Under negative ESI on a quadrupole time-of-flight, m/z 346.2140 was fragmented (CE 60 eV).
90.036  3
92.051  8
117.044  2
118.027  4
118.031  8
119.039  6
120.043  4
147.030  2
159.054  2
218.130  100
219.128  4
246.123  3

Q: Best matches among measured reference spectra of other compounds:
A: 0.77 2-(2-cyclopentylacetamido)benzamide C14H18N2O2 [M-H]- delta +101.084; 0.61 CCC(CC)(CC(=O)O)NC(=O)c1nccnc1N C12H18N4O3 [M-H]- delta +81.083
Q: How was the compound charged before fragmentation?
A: [M-H]-
Q: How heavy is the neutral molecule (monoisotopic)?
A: 347.2209
Q: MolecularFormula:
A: C19H29N3O3
Q: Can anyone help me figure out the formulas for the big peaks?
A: 219.128 C13H17NO2-; 119.039 C7H5NO-; 118.031 C7H4NO-; 92.051 C6H6N-
Q: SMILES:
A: CCC(C)C(OC)C(=O)Nc1ccc(C(=O)N2CCN(C)CC2)cc1
